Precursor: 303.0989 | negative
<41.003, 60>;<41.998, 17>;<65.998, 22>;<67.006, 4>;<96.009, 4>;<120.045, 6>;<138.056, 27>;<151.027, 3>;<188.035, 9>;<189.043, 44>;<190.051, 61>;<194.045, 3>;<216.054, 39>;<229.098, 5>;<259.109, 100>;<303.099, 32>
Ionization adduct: [M-H]-. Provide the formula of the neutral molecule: C15H16N2O5. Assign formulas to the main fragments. 259.109 C14H15N2O3-; 190.051 C10H8NO3-; 41.003 C2HO-. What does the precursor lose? CO2 (carbon dioxide) to 259.109. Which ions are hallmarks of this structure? 41.998 = cyanate. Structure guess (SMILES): CC(C)c1cc(C(=O)N2CCc3occc3C2C(=O)O)on1. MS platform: Orbitrap ID-X. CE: merged NCE 15/20/60.
